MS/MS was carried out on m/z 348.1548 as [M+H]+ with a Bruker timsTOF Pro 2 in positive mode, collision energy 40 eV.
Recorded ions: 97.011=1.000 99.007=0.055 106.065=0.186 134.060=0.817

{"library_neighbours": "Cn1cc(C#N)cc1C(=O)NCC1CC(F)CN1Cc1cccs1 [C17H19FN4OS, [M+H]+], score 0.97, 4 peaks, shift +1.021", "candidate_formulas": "C18H22FN3OS (+2.2 ppm), C17H27ClFNOS (-3.1 ppm), C14H28ClF2NO2S (-6.4 ppm), C11H19F2N9S (+6.6 ppm), C9H21F3N7O2P (+8.3 ppm); 62 CHNOPSFCl formulas within 10 ppm", "formula": "C18H22FN3OS", "fragments": "134.060 C8H8NO+, 106.065 C7H8N+, 97.011 C5H5S+", "rdbe": "9", "smiles": "O=C(CCc1ccccn1)NCC1CC(F)CN1Cc1cccs1", "name": "N-{[(2S,4S)-4-fluoro-1-[(thiophen-2-yl)methyl]pyrrolidin-2-yl]methyl}-3-(pyridin-2-yl)propanamide"}
